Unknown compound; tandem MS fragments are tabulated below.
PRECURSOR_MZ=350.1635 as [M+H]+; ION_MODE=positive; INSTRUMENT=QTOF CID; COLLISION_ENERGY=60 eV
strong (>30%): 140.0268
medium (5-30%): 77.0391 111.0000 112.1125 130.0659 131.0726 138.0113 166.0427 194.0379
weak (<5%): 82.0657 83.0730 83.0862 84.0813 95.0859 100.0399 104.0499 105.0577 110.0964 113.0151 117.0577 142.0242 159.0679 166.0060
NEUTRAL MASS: 349.1557
FRAGMENTS: 140.0268 C7H7ClN+; 138.0113 C7H5ClN+; 112.1125 C7H14N+
FORMULA: C18H24ClN3O2
GROUPS: amide, lactam, primary amine, benzene ring, piperidine, aryl chloride
SMILES: CC(N)C1CCCN(C(=O)C2CC(=O)N(c3ccccc3Cl)C2)C1
